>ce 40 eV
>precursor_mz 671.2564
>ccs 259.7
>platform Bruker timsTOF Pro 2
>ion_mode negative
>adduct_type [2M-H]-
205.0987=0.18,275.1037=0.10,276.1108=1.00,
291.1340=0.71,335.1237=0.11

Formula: C16H20N2O6
Smiles: c1ccc(NC(=O)C(C)(OC)C(=O)O)c2c1N(C(=O)COC)CC2
